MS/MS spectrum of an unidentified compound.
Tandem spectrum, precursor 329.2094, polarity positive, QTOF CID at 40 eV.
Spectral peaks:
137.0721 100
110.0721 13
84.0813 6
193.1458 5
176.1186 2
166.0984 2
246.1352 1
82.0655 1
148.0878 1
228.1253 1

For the [M+H]+ case the neutral comes to 329.2094 - 1.0073 = 328.2021 Da.
Mass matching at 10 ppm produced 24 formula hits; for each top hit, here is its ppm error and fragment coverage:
C14H25FN6O2 -0.5 ppm, 99%
C15H29N4O2P -2.1 ppm, 100%
C17H24N6O +2.9 ppm, 100%
C16H28N2O5 +7.0 ppm, 99%
Result: C17H24N6O (+2.9 ppm, RDBE 9). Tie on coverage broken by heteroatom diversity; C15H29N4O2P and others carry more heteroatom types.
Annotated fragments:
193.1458 C10H17N4+, loss of C7H8N2O
137.0721 C7H9N2O+, loss of C10H16N4
110.0721 C5H8N3+, loss of C12H17N3O
84.0813 C5H10N+, loss of C12H15N5O; tetrahydropyridinium (piperidine type)
Identified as 6-methyl-N-[1-(3-propyl-1H-pyrazole-5-carbonyl)piperidin-4-yl]pyridazin-3-amine (C17H24N6O); SMILES: CCCc1cc(C(=O)N2CCC(Nc3ccc(C)nn3)CC2)[nH]n1
